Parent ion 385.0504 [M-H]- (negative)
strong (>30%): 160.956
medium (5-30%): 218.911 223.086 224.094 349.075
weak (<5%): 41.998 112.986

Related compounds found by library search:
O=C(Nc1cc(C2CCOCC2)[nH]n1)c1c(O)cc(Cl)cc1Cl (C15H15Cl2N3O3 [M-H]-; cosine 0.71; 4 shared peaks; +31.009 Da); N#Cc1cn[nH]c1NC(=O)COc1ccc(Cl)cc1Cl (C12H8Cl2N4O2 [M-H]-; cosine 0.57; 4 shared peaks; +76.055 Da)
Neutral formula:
C20H16Cl2N2O2
What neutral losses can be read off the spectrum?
ClH (hydrogen chloride) to 349.075
Class-specific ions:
41.998 = cyanate
Structure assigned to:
4-[(2,5-dichlorophenoxy)methyl]-N-(pyridin-2-ylmethyl)benzamide
Tentative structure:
O=C(NCc1ccccn1)c1ccc(COc2cc(Cl)ccc2Cl)cc1
MS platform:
Orbitrap ID-X
Which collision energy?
30% (normalized)
